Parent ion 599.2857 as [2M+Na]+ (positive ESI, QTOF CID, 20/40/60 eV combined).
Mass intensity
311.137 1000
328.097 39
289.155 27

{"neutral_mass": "288.1474", "formula": "C16H20N2O3"}
